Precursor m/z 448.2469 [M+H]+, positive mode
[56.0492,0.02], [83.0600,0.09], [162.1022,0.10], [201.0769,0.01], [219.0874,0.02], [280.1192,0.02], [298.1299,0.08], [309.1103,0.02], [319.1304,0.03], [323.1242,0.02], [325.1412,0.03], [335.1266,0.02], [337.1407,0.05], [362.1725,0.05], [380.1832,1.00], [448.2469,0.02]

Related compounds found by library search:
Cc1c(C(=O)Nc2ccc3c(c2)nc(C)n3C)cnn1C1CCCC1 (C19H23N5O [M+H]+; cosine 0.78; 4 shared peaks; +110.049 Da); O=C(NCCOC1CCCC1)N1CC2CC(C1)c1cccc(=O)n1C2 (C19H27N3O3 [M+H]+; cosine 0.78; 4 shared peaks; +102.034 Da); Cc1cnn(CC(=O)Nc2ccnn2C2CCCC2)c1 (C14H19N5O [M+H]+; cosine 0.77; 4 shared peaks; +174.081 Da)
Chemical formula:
C24H29N7O2
State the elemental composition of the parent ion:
C24H30N7O2+
So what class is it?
Organoheterocyclic compounds > Diazinanes > Piperazines
Key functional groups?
ketone; secondary amine; pyridine; piperazine; pyrimidine
In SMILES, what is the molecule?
CC(=O)c1c(C)c2cnc(Nc3ccc(N4CCNCC4)cn3)nc2n(C2CCCC2)c1=O
Annotated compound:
Palbociclib
Instrument:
Orbitrap ID-X
Which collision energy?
NCE 45
